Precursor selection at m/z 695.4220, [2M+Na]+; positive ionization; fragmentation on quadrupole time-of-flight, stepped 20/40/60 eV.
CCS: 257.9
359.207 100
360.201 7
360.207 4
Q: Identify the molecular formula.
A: C17H28N4O3
